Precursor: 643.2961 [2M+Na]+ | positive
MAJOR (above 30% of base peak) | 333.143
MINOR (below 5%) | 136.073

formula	C15H22N2O5
smiles	CC(C)(C)c1cc(C(=O)NC(C(=O)O)C2CCCOC2)no1
instrument	Bruker timsTOF Pro 2
collision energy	40 eV
ccs	258.5
